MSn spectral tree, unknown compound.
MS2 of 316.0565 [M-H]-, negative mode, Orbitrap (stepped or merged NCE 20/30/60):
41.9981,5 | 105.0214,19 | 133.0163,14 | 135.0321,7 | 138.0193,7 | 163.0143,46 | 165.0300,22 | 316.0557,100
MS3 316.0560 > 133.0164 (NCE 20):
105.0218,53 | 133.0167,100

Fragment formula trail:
C14H10N3O6- -(C7H7N2O4)-> C7H3NO2-
1. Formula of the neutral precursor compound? C14H11N3O6
2. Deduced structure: O=C(NN=Cc1ccc(O)c([N+](=O)[O-])c1)c1cc(O)cc(O)c1
3. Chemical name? Neuraminidase-IN-1
